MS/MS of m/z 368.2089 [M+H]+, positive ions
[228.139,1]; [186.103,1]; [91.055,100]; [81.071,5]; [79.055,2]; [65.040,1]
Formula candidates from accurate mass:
C20H25N5O2 (+2.2 ppm), C12H29N7O4S (+3.9 ppm), C15H31FN3O4P (-5.4 ppm), C16H31ClFN3O3 (-5.9 ppm); 34 CHNOPSFCl formulas within 10 ppm
What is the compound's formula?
C20H25N5O2
Ring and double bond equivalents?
11
Functional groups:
amide; tertiary amine; benzene ring; pyrrolidine; pyrazole
What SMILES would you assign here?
NC(=O)Cn1cc(NC(=O)C23CCCC2CN(Cc2ccccc2)C3)cn1
Name:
(3aS,6aS)-2-benzyl-N-[1-(carbamoylmethyl)-1H-pyrazol-4-yl]-octahydrocyclopenta[c]pyrrole-3a-carboxamide
MS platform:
Bruker timsTOF Pro 2
Energy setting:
60 eV
CCS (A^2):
197.7
